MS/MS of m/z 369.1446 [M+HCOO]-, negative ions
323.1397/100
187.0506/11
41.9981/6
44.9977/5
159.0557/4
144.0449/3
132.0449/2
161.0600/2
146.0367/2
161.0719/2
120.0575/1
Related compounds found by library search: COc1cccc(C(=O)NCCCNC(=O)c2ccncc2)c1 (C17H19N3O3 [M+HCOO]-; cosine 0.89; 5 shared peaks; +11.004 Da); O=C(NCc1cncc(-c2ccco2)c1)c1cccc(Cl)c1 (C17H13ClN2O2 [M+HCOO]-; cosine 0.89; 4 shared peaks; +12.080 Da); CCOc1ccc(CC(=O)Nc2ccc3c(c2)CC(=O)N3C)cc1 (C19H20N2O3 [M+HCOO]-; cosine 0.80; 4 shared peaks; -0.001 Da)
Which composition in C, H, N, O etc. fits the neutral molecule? C19H20N2O3
Product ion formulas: 323.1397 C19H19N2O3-, 187.0506 C10H7N2O2-, 159.0557 C9H7N2O-, 144.0449 C9H6NO-, 41.9981 CNO-
Informative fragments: 41.9981 = cyanate
Degree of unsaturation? 11
What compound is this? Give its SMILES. COc1cc(CC(=O)Nc2cccc3c2CCNC3=O)ccc1C
Which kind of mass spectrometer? Orbitrap ID-X
Which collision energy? merged NCE 15/20/60
